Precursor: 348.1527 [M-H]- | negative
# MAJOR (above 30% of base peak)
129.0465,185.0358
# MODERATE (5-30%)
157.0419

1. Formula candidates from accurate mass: C8H19F4N9O2 (+0.6 ppm), C18H21F2N3O2 (-0.6 ppm), C11H26F3N5S2 (+5.2 ppm), C12H23F4N3O4 (-7.1 ppm); 50 CHNOPSFCl formulas within 10 ppm
2. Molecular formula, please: C18H21F2N3O2
3. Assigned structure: COc1ccc(NC(=O)C2CCN(CC(F)F)CC2)c2cccnc12
4. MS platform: Bruker timsTOF Pro 2
5. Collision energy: 60 eV
6. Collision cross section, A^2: 187.6
